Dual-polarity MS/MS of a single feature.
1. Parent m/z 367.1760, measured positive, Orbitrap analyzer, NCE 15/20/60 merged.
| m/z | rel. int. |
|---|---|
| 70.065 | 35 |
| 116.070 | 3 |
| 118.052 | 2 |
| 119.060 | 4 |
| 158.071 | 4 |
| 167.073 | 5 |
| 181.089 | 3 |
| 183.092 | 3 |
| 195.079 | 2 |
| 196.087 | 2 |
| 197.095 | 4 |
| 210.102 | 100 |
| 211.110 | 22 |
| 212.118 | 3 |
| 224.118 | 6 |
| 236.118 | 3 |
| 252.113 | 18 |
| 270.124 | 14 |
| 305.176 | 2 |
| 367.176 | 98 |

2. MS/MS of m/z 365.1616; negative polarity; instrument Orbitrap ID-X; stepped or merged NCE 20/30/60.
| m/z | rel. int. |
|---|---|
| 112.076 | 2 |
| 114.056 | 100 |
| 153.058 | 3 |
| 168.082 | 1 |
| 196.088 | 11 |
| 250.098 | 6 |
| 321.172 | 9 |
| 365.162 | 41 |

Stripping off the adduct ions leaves 366.1687 from 367.1760 as [M+H]+, 366.1689 from 365.1616 as [M-H]-.
1. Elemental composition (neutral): C20H22N4O3
2. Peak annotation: from the [M+H]+ precursor, 252.113 C15H14N3O+, 224.118 C14H14N3+, 211.110 C13H13N3+, 210.102 C13H12N3+, 70.065 C4H8N+
3. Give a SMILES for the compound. Cc1nc2c3ccccc3nn2c(C)c1CCC(=O)N1CCCC1C(=O)O
